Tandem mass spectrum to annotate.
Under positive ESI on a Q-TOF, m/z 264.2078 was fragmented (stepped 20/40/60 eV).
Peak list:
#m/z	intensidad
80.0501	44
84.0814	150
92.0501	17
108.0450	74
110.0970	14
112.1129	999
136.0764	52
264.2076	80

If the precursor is [M+H]+, then M = 264.2078 - 1.0073 = 263.2005 Da.
Within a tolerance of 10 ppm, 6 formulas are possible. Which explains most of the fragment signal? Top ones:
C12H26FN3O2 -1.5 ppm, 85%
C15H25N3O +2.9 ppm, 100%
C8H22FN9 +8.8 ppm, 86%
Checked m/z 136.0764 again - fits C8H10NO+ under C15H25N3O, nothing fits under C8H22FN9.
Formula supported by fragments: C15H25N3O, +2.9 ppm, RDBE 5.
Here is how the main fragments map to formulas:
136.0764 C8H10NO+, loss of C7H16N2
112.1129 C7H14N+, loss of C8H12N2O
108.0450 C6H6NO+, loss of C9H20N2
84.0814 C5H10N+, loss of C10H16N2O; tetrahydropyridinium (piperidine type)
80.0501 C5H6N+, loss of C10H20N2O
The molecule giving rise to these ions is CCOc1ncccc1CNC1CCCN(CC)C1 (C15H25N3O).
